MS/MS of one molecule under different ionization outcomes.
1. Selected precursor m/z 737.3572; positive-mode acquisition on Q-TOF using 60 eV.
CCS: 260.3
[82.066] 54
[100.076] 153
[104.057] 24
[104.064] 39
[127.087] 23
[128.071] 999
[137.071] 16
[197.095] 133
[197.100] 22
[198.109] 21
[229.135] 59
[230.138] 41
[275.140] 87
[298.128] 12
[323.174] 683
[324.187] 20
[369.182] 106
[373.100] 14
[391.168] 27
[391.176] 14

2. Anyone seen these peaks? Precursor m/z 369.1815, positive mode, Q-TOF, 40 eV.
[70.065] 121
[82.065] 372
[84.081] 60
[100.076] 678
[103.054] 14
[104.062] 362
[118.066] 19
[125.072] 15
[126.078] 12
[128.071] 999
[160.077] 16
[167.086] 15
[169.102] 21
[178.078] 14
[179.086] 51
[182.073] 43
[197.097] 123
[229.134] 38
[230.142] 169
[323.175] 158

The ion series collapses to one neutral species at 368.1750 from 737.3572 as [2M+H]+, 368.1742 from 369.1815 as [M+H]+.
What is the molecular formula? C21H24N2O4. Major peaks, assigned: from the [2M+H]+ precursor, 369.182 C21H25N2O4+, 323.174 C20H23N2O2+, 197.095 C14H13O+, 128.071 C6H10NO2+, 100.076 C5H10NO+. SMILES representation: C1(C(=O)O)CCCN1CC(=O)NCc1ccc(COc2ccccc2)cc1.
